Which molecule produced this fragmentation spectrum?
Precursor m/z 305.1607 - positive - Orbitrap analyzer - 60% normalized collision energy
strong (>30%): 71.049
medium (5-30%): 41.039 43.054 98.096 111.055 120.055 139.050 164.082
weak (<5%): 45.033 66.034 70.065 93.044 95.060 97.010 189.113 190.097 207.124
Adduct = [M+H]+
Formula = C15H20N4O3
Smiles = C1(C(=O)N2CCN(C(=O)c3cncc(C)n3)CC2)CCCO1
